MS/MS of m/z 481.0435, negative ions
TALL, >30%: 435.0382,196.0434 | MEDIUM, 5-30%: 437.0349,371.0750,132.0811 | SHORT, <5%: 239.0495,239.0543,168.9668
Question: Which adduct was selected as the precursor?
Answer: [M+HCOO]-
Question: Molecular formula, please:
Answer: C19H21BrN2O3S
Question: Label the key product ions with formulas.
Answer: 435.0382 C19H20BrN2O3S-; 371.0750 C19H20BrN2O-; 196.0434 C9H10NO2S-; 132.0811 C9H10N-
Question: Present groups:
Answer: sulfone; urea; benzene ring; aryl bromide
Question: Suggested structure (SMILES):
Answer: CC(Cc1ccccc1Br)NC(=O)N1CCS(=O)(=O)c2ccccc2C1
Question: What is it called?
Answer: N-[1-(2-bromophenyl)propan-2-yl]-1,1-dioxo-2,3,4,5-tetrahydro-1lambda6,4-benzothiazepine-4-carboxamide
Question: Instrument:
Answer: Bruker timsTOF Pro 2
Question: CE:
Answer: 20 eV
Question: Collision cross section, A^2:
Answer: 193.0
